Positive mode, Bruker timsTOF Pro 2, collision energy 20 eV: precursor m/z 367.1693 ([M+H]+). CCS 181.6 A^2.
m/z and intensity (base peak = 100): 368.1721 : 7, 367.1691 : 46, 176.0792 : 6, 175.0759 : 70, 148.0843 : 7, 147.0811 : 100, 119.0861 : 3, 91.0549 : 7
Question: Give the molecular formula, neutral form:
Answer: C18H26N2O4S
Question: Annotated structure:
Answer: CCS(=O)(=O)N1CCC(NC(=O)C2(c3ccccc3OC)CC2)CC1
Question: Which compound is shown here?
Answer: N-[1-(ethanesulfonyl)piperidin-4-yl]-1-(2-methoxyphenyl)cyclopropane-1-carboxamide
